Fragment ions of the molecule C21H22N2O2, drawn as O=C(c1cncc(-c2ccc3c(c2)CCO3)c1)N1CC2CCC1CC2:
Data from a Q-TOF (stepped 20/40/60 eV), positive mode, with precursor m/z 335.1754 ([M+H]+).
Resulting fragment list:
strong (>30%): 226.0874 [C14H12NO2+] 335.1772 [C21H23N2O2+]
medium (5-30%): 110.0975 [C7H12N+] 171.0806 198.0923 [C13H12NO+]
weak (<5%): 128.0627 153.0704 159.0688 170.0629 [C11H8NO+] 183.0693 [C12H9NO+] 196.0767 [C13H10NO+] 197.0839 [C13H11NO+]
Collision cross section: 191.7
